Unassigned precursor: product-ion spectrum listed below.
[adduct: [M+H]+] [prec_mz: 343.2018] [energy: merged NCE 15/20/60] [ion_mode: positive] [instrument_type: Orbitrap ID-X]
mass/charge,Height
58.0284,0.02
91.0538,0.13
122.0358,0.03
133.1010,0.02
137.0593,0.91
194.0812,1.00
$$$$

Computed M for [M+H]+: 343.2018 - 1.0073 = 342.1945
5 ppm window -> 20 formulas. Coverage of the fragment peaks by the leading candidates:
C20H26N2O3 +0.5 ppm, 100%
C18H28F2N2S +1.2 ppm, 54%
C13H26N8OS -1.5 ppm, 99%
C17H27FN2O4 -2.8 ppm, 100%
Equal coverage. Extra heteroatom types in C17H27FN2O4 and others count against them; C20H26N2O3 stands (+0.5 ppm, RDBE 9).
Fragment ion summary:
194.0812 C10H12NO3+, loss of C10H15N
137.0593 C8H9O2+, loss of C12H18N2O
91.0538 C7H7+, loss of C13H20N2O3; benzyl/tropylium
Observed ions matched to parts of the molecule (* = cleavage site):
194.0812 *Cc1ccc(OCC(N)=O)c(OC)c1
91.0538 *C(*)c1ccccc1
Everything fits CCCC(NCc1ccc(OCC(N)=O)c(OC)c1)c1ccccc1, a C20H26N2O3 molecule.
